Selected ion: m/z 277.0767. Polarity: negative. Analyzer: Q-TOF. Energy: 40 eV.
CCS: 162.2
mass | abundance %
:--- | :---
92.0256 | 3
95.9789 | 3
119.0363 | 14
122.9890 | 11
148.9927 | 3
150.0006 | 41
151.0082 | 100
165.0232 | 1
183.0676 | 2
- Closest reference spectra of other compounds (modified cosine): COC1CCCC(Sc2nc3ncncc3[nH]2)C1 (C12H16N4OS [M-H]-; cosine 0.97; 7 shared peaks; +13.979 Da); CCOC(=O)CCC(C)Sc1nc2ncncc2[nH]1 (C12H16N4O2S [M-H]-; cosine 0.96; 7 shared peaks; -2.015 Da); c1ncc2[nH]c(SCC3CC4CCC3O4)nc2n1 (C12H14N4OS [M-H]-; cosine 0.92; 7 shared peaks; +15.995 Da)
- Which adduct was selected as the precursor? [M-H]-
- Which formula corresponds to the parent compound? C12H14N4O2S
- Major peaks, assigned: 151.0082 C5H3N4S-, 122.9890 C6H3OS-, 119.0363 C5H3N4-
- Contained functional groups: ester, methoxy, thioether, imidazole, pyrimidine
- Best-matching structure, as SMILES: COC(=O)CC1(CSc2nc3ncncc3[nH]2)CC1
